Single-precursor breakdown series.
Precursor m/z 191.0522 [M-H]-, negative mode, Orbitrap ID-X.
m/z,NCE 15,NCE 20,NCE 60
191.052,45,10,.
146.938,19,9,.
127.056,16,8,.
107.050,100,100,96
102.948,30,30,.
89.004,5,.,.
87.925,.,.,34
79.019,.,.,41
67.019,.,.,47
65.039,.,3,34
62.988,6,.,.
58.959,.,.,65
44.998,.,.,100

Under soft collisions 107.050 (C7H7O-) leads; under hard collisions 44.998 (CHO2-) leads.
fragments: 127.056 C7H8FO-, 107.050 C7H7O-, 79.019 C5H3O-, 67.019 C4H3O-, 65.039 C5H5-, 44.998 CHO2-
formula: C8H10F2O3
smiles: CC1(C(=O)O)CCOC12CC2(F)F
